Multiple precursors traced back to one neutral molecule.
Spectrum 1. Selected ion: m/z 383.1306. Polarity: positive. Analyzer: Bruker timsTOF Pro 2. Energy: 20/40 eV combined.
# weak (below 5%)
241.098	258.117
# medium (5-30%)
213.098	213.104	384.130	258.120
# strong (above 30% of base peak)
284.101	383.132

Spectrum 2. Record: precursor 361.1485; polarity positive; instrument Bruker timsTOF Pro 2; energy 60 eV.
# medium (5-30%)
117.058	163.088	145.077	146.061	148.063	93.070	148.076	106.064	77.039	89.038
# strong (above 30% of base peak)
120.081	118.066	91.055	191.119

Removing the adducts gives 360.1414 from 383.1306 as [M+Na]+; 360.1412 from 361.1485 as [M+H]+.
{"formula": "C15H19F3N4O3", "fragments": "from the [M+H]+ precursor, 148.063 C8H8N2O+, 120.081 C8H10N+, 118.066 C8H8N+, 93.070 C7H9+, 91.055 C7H7+", "smiles": "CCNC(=O)c1ccc(C)c(NCC(=O)NC(=O)NCC(F)(F)F)c1"}
